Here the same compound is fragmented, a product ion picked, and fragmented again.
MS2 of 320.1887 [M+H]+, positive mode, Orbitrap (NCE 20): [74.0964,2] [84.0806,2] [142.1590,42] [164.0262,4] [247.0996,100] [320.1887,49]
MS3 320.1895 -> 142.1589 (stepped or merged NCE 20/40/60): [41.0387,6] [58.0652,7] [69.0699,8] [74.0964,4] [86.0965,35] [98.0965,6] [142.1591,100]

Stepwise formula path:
C18H27ClN3+ -(C9H7ClN2)-> C9H20N+
1. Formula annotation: C18H26ClN3
2. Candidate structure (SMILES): CCN(CC)CCCC(C)Nc1ccnc2cc(Cl)ccc12
3. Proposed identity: Chloroquine
